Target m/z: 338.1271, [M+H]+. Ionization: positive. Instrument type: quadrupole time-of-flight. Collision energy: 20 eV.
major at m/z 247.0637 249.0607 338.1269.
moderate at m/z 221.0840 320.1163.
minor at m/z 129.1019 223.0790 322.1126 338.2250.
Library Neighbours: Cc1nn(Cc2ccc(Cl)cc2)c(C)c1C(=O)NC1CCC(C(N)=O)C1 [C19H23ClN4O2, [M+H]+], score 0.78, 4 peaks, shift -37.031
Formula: C16H20ClN3O3
Fragments: 320.1163 C16H19ClN3O2+, 247.0637 C13H12ClN2O+, 221.0840 C12H14ClN2+
Rdbe: 8
Groups: amide, alcohol, benzene ring, pyrazole, aryl chloride
Smiles: CC(C)c1c(C(=O)NC(CO)CO)cnn1-c1ccccc1Cl
